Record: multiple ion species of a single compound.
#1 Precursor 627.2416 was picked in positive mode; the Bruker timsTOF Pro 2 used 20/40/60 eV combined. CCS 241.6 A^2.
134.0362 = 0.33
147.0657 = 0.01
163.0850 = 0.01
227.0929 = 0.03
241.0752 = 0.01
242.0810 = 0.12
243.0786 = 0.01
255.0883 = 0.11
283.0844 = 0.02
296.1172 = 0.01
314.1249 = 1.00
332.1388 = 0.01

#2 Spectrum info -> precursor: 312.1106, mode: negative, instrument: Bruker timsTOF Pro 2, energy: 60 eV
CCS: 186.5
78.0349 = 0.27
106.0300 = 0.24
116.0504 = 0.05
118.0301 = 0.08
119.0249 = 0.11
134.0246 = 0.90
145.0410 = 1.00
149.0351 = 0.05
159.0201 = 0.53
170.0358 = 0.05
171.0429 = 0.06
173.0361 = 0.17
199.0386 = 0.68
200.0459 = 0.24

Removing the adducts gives 313.1172 from 627.2416 as [2M+H]+; 313.1179 from 312.1106 as [M-H]-.
- Write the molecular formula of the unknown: C15H15N5O3
- Determine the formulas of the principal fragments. from the [2M+H]+ precursor, 314.1249 C15H16N5O3+, 255.0883 C13H11N4O2+, 134.0362 C6H4N3O+
- Assigned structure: N#CCn1ccc(C(=O)Nc2ccc(OCC(=O)NC)cc2)n1
